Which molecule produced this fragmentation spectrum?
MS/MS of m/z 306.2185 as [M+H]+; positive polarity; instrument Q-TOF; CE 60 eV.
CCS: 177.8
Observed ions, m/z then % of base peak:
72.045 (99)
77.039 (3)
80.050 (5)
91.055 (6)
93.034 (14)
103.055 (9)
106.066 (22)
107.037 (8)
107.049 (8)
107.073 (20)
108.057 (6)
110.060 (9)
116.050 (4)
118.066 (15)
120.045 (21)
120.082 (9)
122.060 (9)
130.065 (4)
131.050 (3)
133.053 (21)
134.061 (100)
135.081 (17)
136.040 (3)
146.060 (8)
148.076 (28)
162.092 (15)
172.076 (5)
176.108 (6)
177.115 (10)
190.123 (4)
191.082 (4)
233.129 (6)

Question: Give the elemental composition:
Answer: C17H27N3O2
Question: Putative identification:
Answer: N,N-dimethyl-4-[(3-propoxyphenyl)amino]piperidine-1-carboxamide
Question: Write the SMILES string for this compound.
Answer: CCCOc1cccc(NC2CCN(C(=O)N(C)C)CC2)c1
